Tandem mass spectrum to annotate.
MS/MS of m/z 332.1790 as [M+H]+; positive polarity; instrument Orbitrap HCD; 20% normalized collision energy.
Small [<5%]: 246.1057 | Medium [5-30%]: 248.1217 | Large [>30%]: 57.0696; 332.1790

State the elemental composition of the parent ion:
C18H26N3OS+
Major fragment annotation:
248.1217 C13H18N3S+, 57.0696 C4H9+
Write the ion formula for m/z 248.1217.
C13H18N3S+
Fragment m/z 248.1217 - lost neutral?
C5H8O
Proposed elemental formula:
C18H25N3OS
Inferred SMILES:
Cc1ccc(C)c2sc(N3CCN(C(=O)C(C)(C)C)CC3)nc12
Name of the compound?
1-[4-(4,7-dimethyl-1,3-benzothiazol-2-yl)piperazin-1-yl]-2,2-dimethylpropan-1-one
